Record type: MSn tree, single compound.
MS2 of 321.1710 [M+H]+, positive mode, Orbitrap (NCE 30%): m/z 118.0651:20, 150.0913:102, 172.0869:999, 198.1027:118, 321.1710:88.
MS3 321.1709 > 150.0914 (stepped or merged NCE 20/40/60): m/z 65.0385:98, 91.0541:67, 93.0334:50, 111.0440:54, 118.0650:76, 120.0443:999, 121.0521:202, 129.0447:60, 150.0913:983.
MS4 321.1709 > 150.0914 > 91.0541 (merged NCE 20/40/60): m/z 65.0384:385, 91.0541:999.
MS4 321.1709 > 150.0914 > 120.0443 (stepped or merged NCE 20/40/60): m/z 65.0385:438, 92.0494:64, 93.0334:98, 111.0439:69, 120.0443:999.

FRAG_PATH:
C19H21N4O+ -(C10H9N3)-> C9H12NO+ -(C2H5NO)-> C7H7+
C19H21N4O+ -(C10H9N3)-> C9H12NO+ -(C2H6)-> C7H6NO+
Formula	C19H20N4O
Name	2-[4-(2-methoxyphenyl)piperazin-1-yl]quinoxaline
Smiles	COc1ccccc1N1CCN(c2cnc3ccccc3n2)CC1
